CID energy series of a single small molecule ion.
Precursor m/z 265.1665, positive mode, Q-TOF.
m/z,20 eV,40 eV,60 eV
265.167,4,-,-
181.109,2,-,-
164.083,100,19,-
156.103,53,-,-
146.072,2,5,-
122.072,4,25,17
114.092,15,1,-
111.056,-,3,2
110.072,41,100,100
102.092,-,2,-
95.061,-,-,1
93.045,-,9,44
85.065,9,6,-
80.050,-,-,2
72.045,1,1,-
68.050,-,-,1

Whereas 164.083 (C8H10N3O+) is the most intense fragment under gentle conditions, 110.072 (C5H8N3+) prevails under harsh ones.
ADDUCT: [M+H]+
FRAGMENTS: 164.083 C8H10N3O+; 156.103 C8H14NO2+; 122.072 C6H8N3+; 114.092 C6H12NO+; 110.072 C5H8N3+; 93.045 C5H5N2+
FORMULA: C13H20N4O2
NAME: 3-methyl-N-{2-[(4-methylpyrimidin-2-yl)carbamoyl]ethyl}butanamide
SMILES: Cc1ccnc(NC(=O)CCNC(=O)CC(C)C)n1
